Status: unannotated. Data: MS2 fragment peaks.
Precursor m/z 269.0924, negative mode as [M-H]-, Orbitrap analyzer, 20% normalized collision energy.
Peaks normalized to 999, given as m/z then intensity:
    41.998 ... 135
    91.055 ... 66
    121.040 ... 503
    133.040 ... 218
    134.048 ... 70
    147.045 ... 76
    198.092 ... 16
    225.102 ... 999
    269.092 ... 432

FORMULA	C15H14N2O3
SMILES	O=C(NC(Cc1ccccc1)C(=O)O)c1cccnc1
